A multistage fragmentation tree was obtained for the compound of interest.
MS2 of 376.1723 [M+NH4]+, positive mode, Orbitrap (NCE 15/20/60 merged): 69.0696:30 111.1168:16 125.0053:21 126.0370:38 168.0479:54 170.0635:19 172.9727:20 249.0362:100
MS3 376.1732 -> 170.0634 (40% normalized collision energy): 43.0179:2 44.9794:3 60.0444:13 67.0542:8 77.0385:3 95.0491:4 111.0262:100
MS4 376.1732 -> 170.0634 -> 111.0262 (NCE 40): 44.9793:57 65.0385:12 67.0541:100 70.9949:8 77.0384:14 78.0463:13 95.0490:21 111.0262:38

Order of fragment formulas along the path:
C16H30N3O3S2+ -(C8H18N2O2S)-> C8H12NOS+ -(C2H5NO)-> C6H7S+
{"formula": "C16H26N2O3S2", "smiles": "C1CCCC(NS(=O)(=O)c2ccc(CCNC(C)=O)s2)CCC1"}
